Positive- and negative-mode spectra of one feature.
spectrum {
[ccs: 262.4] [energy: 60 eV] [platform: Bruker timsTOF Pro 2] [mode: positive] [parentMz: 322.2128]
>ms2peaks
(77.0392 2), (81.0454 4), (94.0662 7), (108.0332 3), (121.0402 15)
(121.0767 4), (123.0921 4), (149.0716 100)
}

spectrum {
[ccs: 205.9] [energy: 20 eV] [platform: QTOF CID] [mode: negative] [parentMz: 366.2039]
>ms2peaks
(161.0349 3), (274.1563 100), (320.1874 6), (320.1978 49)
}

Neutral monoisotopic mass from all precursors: 321.2055 from 322.2128 as [M+H]+; 321.2057 from 366.2039 as [M+HCOO]-.
Which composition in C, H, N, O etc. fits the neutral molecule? C17H27N3O3
Major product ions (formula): from the [M+HCOO]- precursor, 320.1978 C17H26N3O3-; 274.1563 C15H20N3O2-; 161.0349 C8H5N2O2-
Report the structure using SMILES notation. CCOC1CC(O)(CNC(=O)c2cnn3c2CCCC3)C1(C)C
Exam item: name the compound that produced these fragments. N-[(3-ethoxy-1-hydroxy-2,2-dimethylcyclobutyl)methyl]-4H,5H,6H,7H-pyrazolo[1,5-a]pyridine-3-carboxamide
